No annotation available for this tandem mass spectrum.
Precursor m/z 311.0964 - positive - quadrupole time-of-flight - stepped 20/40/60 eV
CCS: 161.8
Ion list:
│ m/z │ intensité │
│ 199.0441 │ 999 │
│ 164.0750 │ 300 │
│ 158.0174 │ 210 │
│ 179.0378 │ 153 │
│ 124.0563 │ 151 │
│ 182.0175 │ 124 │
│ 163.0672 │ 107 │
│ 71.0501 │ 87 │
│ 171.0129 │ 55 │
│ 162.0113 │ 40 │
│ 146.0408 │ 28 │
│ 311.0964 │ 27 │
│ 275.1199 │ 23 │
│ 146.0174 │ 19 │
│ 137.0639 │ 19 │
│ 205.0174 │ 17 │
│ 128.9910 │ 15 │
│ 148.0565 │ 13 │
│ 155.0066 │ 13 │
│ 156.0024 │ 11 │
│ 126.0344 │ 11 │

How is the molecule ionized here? [M+H]+. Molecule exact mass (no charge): 310.0884. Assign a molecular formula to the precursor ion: C15H17ClFN2O2+. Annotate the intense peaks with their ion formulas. 199.0441 C9H9ClFN2+; 164.0750 C9H9FN2+; 163.0672 C9H8FN2+; 71.0501 C4H7O+. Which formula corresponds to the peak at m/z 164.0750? C9H9FN2+. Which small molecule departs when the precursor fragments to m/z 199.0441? C6H8O2. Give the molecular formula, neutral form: C15H16ClFN2O2. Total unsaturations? 8. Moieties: benzene ring; aryl fluoride; aryl chloride. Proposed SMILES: Fc1cccc(Cl)c1CCc1noc(CC2CCCO2)n1.
